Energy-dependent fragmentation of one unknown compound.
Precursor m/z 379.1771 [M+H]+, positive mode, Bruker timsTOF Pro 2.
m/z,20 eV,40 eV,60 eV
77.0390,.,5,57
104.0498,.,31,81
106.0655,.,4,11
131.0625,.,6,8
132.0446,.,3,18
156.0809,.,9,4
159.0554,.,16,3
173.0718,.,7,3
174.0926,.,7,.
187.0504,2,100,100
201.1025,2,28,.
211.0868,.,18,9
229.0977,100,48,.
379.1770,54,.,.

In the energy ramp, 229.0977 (C13H13N2O2+) starts as the base peak and 187.0504 (C10H7N2O2+) ends as it.
Q: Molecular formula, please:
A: C21H22N4O3
Q: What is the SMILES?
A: CCCOc1cn(-c2ccccc2)nc1C(=O)N1CC(C)Oc2ncccc21
Q: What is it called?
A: 3-{3-methyl-1H,2H,3H-pyrido[2,3-b][1,4]oxazine-1-carbonyl}-1-phenyl-4-propoxy-1H-pyrazole
